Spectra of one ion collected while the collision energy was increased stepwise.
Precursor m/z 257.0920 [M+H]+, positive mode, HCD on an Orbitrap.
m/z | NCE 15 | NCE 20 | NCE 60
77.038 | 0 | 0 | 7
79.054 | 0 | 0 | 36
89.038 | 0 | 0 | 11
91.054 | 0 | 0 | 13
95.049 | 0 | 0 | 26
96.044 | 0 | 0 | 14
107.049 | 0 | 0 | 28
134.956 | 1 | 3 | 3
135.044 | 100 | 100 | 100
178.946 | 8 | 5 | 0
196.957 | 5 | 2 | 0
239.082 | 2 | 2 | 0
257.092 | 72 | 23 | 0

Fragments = 135.044 C8H7O2+; 107.049 C7H7O+; 95.049 C6H7O+; 91.054 C7H7+; 89.038 C7H5+; 79.054 C6H7+
Formula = C14H12N2O3
Smiles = O=C(O)c1cccc(CNC(=O)c2ccccn2)c1
Name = 3-{[(pyridin-2-yl)formamido]methyl}benzoic acid
